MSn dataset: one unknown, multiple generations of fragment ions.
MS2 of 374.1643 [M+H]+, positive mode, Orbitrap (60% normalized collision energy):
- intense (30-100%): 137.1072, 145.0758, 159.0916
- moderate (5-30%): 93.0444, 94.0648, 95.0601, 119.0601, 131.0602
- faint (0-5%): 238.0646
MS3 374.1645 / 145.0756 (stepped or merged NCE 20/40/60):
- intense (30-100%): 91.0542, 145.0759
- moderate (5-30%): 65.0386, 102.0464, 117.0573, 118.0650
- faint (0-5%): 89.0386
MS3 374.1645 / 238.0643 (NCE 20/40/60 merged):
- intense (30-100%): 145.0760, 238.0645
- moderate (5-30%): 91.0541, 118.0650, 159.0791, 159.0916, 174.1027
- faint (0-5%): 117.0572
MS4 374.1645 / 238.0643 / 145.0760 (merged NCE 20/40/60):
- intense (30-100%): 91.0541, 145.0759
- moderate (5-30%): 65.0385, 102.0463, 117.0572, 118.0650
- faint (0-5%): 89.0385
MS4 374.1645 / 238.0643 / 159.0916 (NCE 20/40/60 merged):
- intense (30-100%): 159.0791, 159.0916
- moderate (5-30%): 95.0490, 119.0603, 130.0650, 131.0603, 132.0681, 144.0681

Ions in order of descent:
C18H24N5O2S+, minus C9H15N3O2S gives C9H9N2+
C18H24N5O2S+, minus C8H12N2 gives C10H12N3O2S+, minus CH3NO2S gives C9H9N2+
C18H24N5O2S+, minus C8H12N2 gives C10H12N3O2S+, minus HNO2S gives C10H11N2+
{"formula": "C18H23N5O2S", "smiles": "Cn1nc2c(c1S(=O)(=O)NCCc1nn(C)c3ccccc13)CCCC2"}
